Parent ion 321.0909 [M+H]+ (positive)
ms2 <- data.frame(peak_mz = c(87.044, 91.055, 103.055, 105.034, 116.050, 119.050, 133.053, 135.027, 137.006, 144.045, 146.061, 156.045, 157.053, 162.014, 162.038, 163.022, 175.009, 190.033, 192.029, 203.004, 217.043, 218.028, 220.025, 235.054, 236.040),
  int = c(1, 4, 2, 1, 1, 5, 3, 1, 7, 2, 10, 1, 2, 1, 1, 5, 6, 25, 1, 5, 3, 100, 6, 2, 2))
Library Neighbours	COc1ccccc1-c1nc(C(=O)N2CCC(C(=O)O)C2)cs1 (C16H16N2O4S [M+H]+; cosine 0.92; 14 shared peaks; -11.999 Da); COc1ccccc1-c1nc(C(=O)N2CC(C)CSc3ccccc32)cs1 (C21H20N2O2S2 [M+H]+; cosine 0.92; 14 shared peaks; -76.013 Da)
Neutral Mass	320.0831
Candidate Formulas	C15H16N2O4S (+1.7 ppm), C13H18F2N2OS2 (+2.4 ppm), C11H16N2O9 (-6.1 ppm), C7H21ClN6O2S2 (-6.2 ppm), C16H17O5P (+7.1 ppm); 78 CHNOPSFCl formulas within 10 ppm
Formula	C15H16N2O4S
Smiles	c1cccc(OC)c1-c1nc(C(=O)NCCC(=O)OC)cs1
Instrument	Bruker timsTOF Pro 2
Collision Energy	40 eV
Ccs	173.5
